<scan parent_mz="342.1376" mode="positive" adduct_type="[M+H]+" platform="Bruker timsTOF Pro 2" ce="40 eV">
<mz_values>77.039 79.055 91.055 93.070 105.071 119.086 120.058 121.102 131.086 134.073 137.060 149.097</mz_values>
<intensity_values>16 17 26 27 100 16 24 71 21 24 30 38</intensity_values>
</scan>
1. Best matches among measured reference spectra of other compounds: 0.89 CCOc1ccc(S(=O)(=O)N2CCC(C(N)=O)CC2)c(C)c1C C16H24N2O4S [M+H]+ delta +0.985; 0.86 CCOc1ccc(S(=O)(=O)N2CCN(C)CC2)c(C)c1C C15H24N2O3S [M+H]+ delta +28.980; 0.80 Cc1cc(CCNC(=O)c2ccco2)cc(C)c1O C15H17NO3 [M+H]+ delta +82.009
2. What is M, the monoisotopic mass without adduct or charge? 341.1297
3. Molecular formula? C16H23NO5S
4. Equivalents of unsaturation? 6
5. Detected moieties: carboxylic acid; sulfonamide; benzene ring; piperidine
6. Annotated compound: 1-(4-ethoxy-2,3-dimethylbenzenesulfonyl)piperidine-4-carboxylic acid
7. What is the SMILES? CCOc1ccc(S(=O)(=O)N2CCC(C(=O)O)CC2)c(C)c1C
